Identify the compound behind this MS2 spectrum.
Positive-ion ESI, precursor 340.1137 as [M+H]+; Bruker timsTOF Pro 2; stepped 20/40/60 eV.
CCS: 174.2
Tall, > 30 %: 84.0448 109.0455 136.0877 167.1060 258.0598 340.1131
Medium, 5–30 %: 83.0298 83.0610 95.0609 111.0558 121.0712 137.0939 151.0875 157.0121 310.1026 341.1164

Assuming [M+H]+, what neutral mass results? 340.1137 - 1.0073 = 339.1064 Da.
Accurate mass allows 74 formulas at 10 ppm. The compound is C15H18FN3O3S (+3.3 ppm, 8 rings plus double bonds).
Fragment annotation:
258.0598 C11H13FNO3S+, loss of C4H6N2
157.0121 C7H6FOS+, loss of C8H13N3O2
111.0558 C5H7N2O+, loss of C10H12FNO2S
109.0455 C7H6F+, loss of C8H13N3O3S; fluorobenzyl
84.0448 C4H6NO+, loss of C11H13FN2O2S
We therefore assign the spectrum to Cc1cccc(S(=O)(=O)NC2CCOC2c2cnn(C)c2)c1F, a compound of formula C15H18FN3O3S.
